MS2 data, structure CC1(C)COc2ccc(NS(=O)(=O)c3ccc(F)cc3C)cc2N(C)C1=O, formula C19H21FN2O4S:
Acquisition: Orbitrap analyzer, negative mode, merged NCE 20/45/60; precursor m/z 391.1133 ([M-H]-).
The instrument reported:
MAJOR (above 30% of base peak): [109.045 [C7H6F-] 173.007 391.113 [C19H20FN2O4S-]]
MODERATE (5-30%): [256.065 [C11H14NO4S-] 320.027 [C14H9FN2O4S-] 376.090 [C18H17FN2O4S-]]
MINOR (below 5%): [154.997 171.999]
